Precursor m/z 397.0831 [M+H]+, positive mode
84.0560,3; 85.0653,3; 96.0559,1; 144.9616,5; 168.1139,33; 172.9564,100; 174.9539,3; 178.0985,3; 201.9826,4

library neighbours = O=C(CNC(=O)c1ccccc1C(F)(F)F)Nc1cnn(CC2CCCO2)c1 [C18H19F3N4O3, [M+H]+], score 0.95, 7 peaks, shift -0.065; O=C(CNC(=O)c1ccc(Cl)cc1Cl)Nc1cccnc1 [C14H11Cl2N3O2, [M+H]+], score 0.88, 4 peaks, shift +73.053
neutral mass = 396.0756
candidate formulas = C13H21N2O8PS (+0.5 ppm), C17H18Cl2N4O3 (+0.6 ppm), C14H27Cl2FO3S2 (-1.1 ppm), C17H23Cl2FO3S (+7.4 ppm); 221 CHNOPSFCl formulas within 10 ppm
formula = C17H18Cl2N4O3
smiles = c1(NC(=O)CNC(=O)c2ccc(Cl)c(Cl)c2)cnn(CC2CCCO2)c1
instrument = Bruker timsTOF Pro 2
collision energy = 40 eV
ccs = 202.5
